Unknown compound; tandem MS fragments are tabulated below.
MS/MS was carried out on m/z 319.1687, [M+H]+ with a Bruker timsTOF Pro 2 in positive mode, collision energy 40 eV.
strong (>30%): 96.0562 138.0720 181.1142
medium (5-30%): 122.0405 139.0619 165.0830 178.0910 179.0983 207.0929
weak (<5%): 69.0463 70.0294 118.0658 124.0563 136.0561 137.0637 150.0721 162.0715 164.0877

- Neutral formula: C15H19FN6O
- What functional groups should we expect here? aniline nitrogen, urea, benzene ring, piperazine, aryl fluoride
- What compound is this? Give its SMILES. Cn1cnc(CNC(=O)N2CCN(c3ccccc3F)CC2)n1
